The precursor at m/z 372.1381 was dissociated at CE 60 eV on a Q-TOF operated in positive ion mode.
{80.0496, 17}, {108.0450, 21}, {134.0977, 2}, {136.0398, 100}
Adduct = [M+H]+
Candidate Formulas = C19H21N3O3S (+1.2 ppm), C16H25N3O3S2 (-7.8 ppm), C16H22F5NOS (-9.2 ppm); 93 CHNOPSFCl formulas within 10 ppm
Formula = C19H21N3O3S
Smiles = Cc1ccc(C(=O)N2CSCC2C(=O)Nc2ccc(C)c(C)c2)c(=O)[nH]1
